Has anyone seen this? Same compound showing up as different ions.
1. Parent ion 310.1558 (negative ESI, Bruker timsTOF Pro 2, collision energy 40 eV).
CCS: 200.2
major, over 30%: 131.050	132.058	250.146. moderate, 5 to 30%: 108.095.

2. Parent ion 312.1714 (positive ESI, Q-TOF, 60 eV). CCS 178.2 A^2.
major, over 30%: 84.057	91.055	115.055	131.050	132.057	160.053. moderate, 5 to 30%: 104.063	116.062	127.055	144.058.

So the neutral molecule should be 311.1631 from 310.1558 as [M-H]-; 311.1641 from 312.1714 as [M+H]+.
Question: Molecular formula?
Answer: C18H21N3O2
Question: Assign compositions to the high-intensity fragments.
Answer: from the [M-H]- precursor, 132.058 C7H6N3-; 131.050 C9H7O-; 108.095 C8H12-
Question: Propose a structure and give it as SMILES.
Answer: COc1ccccc1C1CC1C(=O)Nc1ccnn1C1CCC1
Question: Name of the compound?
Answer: rac-(1R,2R)-N-(1-cyclobutyl-1H-pyrazol-5-yl)-2-(2-methoxyphenyl)cyclopropane-1-carboxamide
